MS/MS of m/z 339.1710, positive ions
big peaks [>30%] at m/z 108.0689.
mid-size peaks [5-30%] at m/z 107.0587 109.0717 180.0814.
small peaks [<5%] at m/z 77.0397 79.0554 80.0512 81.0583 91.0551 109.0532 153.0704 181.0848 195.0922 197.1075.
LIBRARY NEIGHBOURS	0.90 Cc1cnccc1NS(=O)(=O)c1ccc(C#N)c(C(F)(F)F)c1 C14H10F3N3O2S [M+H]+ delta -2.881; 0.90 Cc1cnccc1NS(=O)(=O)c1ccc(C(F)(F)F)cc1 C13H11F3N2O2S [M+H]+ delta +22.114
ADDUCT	[M+H]+
CANDIDATE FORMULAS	C15H25F3N2OS (-0.7 ppm), C20H22N2O3 (+2.0 ppm), C12H26N4O5S (+3.9 ppm); 46 CHNOPSFCl formulas within 10 ppm
FORMULA	C20H22N2O3
PRECURSOR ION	C20H23N2O3+
FRAGMENTS	180.0814 C13H10N+, 108.0689 C6H8N2+, 107.0587 C6H7N2+, 79.0554 C6H7+
SMILES	CCOC(=O)C(Nc1ccc(NC(=O)C2CC2)cc1)c1ccccc1
INSTRUMENT	Bruker timsTOF Pro 2
COLLISION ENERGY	60 eV
CCS	190.8
